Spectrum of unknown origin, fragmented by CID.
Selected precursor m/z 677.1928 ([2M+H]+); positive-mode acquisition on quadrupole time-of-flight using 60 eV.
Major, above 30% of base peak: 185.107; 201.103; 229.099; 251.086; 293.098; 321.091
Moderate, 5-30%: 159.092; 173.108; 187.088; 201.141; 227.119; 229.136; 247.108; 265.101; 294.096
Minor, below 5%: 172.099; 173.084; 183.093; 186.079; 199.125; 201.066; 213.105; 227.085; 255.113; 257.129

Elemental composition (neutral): C15H18N2O5S. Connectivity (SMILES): Cc1ccc(NC(=O)C2CC2C(=O)O)cc1N1CCCS1(=O)=O.
